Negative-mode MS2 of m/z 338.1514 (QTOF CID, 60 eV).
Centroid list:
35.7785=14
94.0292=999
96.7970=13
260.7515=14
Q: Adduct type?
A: [M-H]-
Q: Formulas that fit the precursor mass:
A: C19H21N3O3 (+1.1 ppm), C11H22F5N3O3 (+1.6 ppm), C7H21F4N9S (+3.0 ppm), C14H27FNO5P (-7.1 ppm); 45 CHNOPSFCl formulas within 10 ppm
Q: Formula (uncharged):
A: C19H21N3O3
Q: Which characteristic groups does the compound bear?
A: amide, benzene ring, pyridine
Q: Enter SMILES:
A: CC(NC(=O)C1CCC1)C(=O)Nc1cccc(Oc2ccncc2)c1
Q: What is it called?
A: 2-(cyclobutylformamido)-N-[3-(pyridin-4-yloxy)phenyl]propanamide
